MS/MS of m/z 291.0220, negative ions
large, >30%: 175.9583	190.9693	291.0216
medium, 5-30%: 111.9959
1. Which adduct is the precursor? [M-H]-
2. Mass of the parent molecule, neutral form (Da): 292.0285
3. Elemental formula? C10H13ClN2O4S
4. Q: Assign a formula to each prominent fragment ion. 190.9693 C5H4ClN2O2S-; 175.9583 C5H3ClNO2S-; 111.9959 C5H3ClN-
5. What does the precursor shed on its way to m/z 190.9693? C5H8O2
6. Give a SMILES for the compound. CCCC(NS(=O)(=O)c1cncc(Cl)c1)C(=O)O
7. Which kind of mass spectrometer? Bruker timsTOF Pro 2
8. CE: 20 eV
9. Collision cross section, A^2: 157.4
